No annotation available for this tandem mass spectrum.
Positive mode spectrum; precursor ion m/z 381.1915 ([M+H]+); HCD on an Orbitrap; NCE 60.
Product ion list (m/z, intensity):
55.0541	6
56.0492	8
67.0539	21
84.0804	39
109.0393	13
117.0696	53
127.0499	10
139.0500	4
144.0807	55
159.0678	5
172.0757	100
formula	C21H24N4O3
smiles	c1c(C)cc2[nH]c(C(=O)N3CCC(n4ncc(C(=O)O)c4C)CC3)cc2c1C
